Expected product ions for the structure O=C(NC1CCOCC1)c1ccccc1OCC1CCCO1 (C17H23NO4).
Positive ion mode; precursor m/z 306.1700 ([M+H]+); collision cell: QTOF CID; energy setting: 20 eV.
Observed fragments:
Strong [> 30 %]: 83.050,187.076,205.087,306.171
Medium [5–30 %]: 85.066,87.045,123.045,159.045,159.081,177.091,222.113
Weak [≤ 5 %]: 121.029,145.066
